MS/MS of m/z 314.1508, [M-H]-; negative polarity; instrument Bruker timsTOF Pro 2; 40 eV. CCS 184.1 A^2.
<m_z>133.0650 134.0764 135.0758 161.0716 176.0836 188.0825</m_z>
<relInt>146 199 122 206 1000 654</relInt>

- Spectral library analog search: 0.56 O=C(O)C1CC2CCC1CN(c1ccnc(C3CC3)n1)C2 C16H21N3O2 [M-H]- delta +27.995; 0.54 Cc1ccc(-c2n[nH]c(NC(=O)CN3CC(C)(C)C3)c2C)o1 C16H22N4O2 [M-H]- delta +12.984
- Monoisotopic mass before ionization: 315.1583
- What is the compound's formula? C17H21N3O3
- Formula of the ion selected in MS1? C17H20N3O3-
- Write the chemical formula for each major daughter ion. 188.0825 C10H10N3O-; 176.0836 C9H10N3O-; 161.0716 C9H9N2O-
- Canonical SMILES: Cc1cc(CNc2cc(-c3ccoc3C)nn2CCO)c(C)o1
